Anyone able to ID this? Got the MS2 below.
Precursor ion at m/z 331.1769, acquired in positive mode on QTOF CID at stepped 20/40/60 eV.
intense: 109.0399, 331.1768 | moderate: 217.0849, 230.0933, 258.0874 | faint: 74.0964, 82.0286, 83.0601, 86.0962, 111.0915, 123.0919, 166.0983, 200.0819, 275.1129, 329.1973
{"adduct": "[M+H]+", "formula": "C17H22N4O3", "smiles": "CC(C)CNC(=O)COc1ccc(NC(=O)c2cnn(C)c2)cc1"}
